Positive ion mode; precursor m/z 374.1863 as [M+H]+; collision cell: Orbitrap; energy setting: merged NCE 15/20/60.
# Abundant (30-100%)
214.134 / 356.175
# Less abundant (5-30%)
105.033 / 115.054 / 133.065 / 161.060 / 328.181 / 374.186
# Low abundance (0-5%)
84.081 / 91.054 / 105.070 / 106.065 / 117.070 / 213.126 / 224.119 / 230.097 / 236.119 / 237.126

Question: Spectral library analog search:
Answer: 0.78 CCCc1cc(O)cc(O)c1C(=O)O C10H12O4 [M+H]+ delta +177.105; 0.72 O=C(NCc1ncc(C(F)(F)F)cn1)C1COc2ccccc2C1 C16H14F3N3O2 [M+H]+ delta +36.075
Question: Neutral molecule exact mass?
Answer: 373.1790
Question: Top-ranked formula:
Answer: C23H23N3O2
Question: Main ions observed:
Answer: 356.175 C23H22N3O+; 328.181 C22H22N3+; 214.134 C13H16N3+; 133.065 C9H9O+; 105.033 C7H5O+
Question: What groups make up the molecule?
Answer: amide; ketone; benzene ring; imidazole
Question: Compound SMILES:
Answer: O=C(CCC(=O)c1ccccc1)Nc1ccccc1-c1cn2c(n1)CCCC2
